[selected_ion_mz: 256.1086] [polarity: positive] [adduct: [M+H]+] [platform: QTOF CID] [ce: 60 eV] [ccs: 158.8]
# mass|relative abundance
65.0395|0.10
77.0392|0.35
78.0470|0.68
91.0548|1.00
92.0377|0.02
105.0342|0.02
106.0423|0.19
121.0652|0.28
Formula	C14H13N3O2
Smiles	c1ccn2c(=O)n(Cc3cccc(OC)c3)nc2c1
